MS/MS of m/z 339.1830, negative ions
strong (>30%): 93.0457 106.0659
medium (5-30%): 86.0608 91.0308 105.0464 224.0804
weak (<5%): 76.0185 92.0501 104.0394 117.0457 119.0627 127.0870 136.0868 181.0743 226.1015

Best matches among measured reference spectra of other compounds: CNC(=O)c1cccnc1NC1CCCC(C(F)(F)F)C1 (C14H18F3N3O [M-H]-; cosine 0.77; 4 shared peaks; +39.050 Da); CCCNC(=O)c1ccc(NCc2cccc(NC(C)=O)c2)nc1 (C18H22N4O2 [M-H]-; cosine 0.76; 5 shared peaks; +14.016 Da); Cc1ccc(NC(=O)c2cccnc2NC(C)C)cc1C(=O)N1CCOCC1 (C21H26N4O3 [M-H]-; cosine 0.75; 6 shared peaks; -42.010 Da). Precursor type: [M-H]-. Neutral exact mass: 340.1899. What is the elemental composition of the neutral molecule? C19H24N4O2. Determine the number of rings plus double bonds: 10. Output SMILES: Cc1ccc(NC(=O)c2ccc(NCCNC(=O)C(C)C)nc2)cc1. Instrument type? Bruker timsTOF Pro 2. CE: 60 eV. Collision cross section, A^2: 207.8.
